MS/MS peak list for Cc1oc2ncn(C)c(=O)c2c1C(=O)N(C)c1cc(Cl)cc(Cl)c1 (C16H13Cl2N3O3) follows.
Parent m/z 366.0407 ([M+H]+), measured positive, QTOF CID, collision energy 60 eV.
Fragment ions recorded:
above 30% of base peak:
80.0133,122.0243,150.0192,191.0460 [C9H7N2O3+]
below 5%:
94.0285,163.0511 [C8H7N2O2+]
Ion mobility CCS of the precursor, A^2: 176.6
